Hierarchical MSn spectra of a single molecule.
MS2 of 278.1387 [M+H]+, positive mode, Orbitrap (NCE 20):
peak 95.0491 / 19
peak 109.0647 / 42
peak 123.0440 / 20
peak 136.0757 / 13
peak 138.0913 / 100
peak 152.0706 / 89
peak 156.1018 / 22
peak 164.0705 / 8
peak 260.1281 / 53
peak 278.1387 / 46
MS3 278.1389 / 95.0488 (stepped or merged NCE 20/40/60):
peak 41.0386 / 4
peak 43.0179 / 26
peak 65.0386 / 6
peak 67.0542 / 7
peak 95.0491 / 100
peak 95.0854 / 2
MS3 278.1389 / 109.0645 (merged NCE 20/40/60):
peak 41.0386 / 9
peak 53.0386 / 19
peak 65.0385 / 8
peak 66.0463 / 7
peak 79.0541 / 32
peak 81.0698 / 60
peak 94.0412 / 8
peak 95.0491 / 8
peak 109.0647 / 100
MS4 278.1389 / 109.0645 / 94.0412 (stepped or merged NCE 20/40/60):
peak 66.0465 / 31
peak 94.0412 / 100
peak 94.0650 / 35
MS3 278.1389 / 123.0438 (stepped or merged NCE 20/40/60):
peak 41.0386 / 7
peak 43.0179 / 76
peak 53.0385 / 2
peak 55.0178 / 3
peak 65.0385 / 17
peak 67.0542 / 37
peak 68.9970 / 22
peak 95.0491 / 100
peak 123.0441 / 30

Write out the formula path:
C15H20NO4+, minus C9H13NO3 gives C6H7O+
C15H20NO4+, minus C8H11NO3 gives C7H9O+, minus CH3 gives C6H6O+
C15H20NO4+, minus C8H13NO2 gives C7H7O2+
{"formula": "C15H19NO4", "smiles": "Cc1ccc(CC(=O)N2CCC3(CC2)CC3C(=O)O)o1"}
